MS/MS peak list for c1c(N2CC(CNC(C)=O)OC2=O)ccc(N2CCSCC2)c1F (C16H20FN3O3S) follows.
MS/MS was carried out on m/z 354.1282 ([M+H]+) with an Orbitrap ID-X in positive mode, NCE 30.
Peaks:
Product m/z	I(rel)
354.128	47
312.118	100
284.087	35
251.101	30
223.070	37
211.070	27
203.064	16
56.050	44
